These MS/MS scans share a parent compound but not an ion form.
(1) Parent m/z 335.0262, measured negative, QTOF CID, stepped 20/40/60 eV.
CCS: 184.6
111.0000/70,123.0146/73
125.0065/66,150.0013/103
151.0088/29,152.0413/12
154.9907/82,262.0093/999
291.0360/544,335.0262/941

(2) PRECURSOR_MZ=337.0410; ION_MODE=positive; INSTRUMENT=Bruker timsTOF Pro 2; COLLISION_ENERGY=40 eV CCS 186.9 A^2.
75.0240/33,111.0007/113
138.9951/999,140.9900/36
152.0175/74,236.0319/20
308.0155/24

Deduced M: 336.0335 from 335.0262 as [M-H]-; 336.0337 from 337.0410 as [M+H]+.
{"formula": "C15H13ClN2O3S", "fragments": "from the [M-H]- precursor, 291.0360 C14H12ClN2OS-; 262.0093 C13H9ClNOS-; 150.0013 C7H4NOS-; 123.0146 C6H5NS-; 111.0000 C6H4Cl-", "smiles": "O=C(Nc1sc2c(c1C(=O)O)CCNC2)c1ccc(Cl)cc1", "name": "2-(4-chlorobenzamido)-4H,5H,6H,7H-thieno[2,3-c]pyridine-3-carboxylic acid"}
